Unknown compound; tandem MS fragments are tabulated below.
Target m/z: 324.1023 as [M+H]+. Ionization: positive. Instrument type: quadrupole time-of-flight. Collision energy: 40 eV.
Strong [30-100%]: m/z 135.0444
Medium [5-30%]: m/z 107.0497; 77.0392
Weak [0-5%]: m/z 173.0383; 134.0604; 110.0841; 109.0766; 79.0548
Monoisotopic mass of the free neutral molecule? 323.0940. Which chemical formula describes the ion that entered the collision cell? C14H18N3O4S+. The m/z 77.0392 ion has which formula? C6H5+. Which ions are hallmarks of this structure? 77.0392 = phenyl. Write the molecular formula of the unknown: C14H17N3O4S. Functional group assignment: carboxylic acid; sulfonamide; benzene ring; imidazole. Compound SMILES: CCn1cc(S(=O)(=O)NCc2cccc(C(=O)O)c2)nc1C.
